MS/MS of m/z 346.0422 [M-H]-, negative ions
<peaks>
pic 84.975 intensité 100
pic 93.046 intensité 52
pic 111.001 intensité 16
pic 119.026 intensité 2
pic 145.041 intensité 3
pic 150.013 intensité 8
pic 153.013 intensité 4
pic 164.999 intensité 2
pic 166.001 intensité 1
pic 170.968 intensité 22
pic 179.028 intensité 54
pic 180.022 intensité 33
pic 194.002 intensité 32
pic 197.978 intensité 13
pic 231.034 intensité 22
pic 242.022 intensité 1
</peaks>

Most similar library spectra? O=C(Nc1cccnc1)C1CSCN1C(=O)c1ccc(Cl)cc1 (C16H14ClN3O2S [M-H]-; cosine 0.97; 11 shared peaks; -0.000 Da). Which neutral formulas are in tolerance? C16H14ClN3O2S (-0.1 ppm), C11H20ClFNO4PS (-8.2 ppm), C13H18ClN3O2S2 (-9.9 ppm); 109 CHNOPSFCl formulas within 10 ppm. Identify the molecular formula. C16H14ClN3O2S. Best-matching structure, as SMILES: O=C(Nc1ccncc1)C1CSCN1C(=O)c1ccc(Cl)cc1. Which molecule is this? 3-(4-chlorobenzoyl)-N-(pyridin-4-yl)-1,3-thiazolidine-4-carboxamide. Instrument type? Bruker timsTOF Pro 2. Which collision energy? 40 eV. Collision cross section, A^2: 180.8.
